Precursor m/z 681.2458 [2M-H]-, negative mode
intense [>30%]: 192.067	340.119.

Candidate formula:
C19H19NO5
Structure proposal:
O=C(NCC(C(=O)O)c1ccccc1)c1ccc2c(c1)OCCCO2
Instrument:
Bruker timsTOF Pro 2
Which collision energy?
20/40/60 eV combined
Collision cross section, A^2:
251.1
